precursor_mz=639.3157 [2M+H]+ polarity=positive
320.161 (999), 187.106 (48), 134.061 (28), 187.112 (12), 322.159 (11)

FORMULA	C16H21N3O4
PRECURSOR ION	C32H43N6O8+
FRAGMENTS	320.161 C16H22N3O4+, 187.106 C8H15N2O3+
RDBE	8
GROUPS	carboxylic acid; amide; lactam; pyridine
SMILES	Cc1ccncc1CC(=O)NC1CCCCN(CC(=O)O)C1=O
INSTRUMENT	Bruker timsTOF Pro 2
COLLISION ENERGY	40 eV
CCS	237.0
